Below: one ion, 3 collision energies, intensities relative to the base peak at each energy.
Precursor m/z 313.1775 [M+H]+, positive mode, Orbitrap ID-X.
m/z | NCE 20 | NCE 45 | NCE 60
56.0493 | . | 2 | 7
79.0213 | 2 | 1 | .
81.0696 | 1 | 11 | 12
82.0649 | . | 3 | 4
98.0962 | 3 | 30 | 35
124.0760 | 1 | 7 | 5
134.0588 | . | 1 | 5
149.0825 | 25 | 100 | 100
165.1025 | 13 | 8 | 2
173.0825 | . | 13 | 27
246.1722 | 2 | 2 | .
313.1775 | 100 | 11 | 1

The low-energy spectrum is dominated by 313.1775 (C16H21N6O+), the high-energy spectrum by 149.0825 (C7H9N4+).
Fragments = 173.0825 C9H9N4+, 165.1025 C9H13N2O+, 149.0825 C7H9N4+, 98.0962 C6H12N+, 81.0696 C6H9+
Formula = C16H20N6O
Class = N-acylpiperidines
Smiles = CC1CCN(C(=O)CC#N)CC1N(C)c1ncnc2[nH]ccc12
Name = Tofacitinib
